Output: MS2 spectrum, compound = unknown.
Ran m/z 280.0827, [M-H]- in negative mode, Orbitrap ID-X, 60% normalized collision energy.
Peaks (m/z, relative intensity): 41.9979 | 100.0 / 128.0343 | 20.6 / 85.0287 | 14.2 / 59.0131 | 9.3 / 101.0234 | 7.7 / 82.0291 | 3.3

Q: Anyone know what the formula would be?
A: C13H15NO6
Q: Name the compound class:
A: Amino acids, peptides, and analogues
Q: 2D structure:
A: O=C(O)CCC(NC(=O)OCc1ccccc1)C(=O)O
Q: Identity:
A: N-[(Benzyloxy)carbonyl]glutamic acid
